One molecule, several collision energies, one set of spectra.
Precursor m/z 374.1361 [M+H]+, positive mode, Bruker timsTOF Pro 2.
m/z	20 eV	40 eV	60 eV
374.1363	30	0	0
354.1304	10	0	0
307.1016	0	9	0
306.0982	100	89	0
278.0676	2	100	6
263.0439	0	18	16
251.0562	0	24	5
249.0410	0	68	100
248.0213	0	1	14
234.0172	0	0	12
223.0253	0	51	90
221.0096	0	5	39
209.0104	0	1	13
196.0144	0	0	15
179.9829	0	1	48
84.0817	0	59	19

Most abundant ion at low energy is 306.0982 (C13H16ClF3N3+); at high energy it is 249.0410 (C10H9ClF3N2+).
fragments: 306.0982 C13H16ClF3N3+, 278.0676 C11H12ClF3N3+, 251.0562 C10H11ClF3N2+, 249.0410 C10H9ClF3N2+, 248.0213 C9H6ClF3N3+, 223.0253 C8H7ClF3N2+, 221.0096 C8H5ClF3N2+, 209.0104 C7H5ClF3N2+
formula: C16H19ClF3N5
smiles: FC(F)(F)c1cnc(N2CCN(CCCn3ccnc3)CC2)c(Cl)c1
